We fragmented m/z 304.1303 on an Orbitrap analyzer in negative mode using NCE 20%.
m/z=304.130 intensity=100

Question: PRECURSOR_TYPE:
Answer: [M-H]-
Question: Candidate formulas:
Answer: C15H19N3O4 (+0.1 ppm), C7H21ClFN7O3 (-0.9 ppm), C9H20N7O3P (+3.4 ppm), C8H16F5N7 (-3.8 ppm), C16H15N7 (-4.3 ppm); 14 CHNOPSFCl formulas within 5 ppm
Question: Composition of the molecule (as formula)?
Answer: C15H19N3O4
Question: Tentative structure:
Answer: C1CC(C(N)C(=O)Nc2ccc3c(c2)OCC(=O)N3)CCO1
